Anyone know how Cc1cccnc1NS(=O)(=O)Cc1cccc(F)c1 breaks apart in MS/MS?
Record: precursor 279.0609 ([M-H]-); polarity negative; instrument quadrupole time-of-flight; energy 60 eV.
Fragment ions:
M/Z: 107.062; 106.054; 105.046; 95.031; 91.030
Abundance: 6; 7; 100; 4; 4
label: -; C6H6N2-; C6H5N2-; C6H4F-; C5H3N2-
